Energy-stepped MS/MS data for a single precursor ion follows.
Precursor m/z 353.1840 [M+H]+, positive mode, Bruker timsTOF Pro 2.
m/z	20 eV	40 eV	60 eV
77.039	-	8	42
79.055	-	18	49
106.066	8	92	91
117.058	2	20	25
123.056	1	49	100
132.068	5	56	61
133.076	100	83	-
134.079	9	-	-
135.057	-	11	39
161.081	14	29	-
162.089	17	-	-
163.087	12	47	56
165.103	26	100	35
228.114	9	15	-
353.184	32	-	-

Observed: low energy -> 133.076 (C8H9N2+) base peak; high energy -> 123.056 (C6H7N2O+) base peak.
{"formula": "C17H20N8O", "smiles": "c1cnc(N2CCCC2)c(OC2CCN(c3ccc4nnnn4n3)C2)c1"}
